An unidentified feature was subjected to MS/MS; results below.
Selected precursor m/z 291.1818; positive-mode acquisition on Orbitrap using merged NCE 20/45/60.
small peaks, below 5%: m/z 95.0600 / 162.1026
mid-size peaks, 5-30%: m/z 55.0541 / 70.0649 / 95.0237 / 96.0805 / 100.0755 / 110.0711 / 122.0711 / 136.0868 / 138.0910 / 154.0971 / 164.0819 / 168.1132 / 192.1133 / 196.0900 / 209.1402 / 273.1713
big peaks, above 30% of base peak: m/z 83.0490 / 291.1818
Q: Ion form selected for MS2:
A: [M+H]+
Q: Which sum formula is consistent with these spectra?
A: C15H22N4O2
Q: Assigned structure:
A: C1COCC(Nc2ccnc(C)n2)C1NC(=O)C1CC1C
Q: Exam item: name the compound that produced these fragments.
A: 2-methyl-N-[(3S,4S)-3-[(2-methylpyrimidin-4-yl)amino]oxan-4-yl]cyclopropane-1-carboxamide
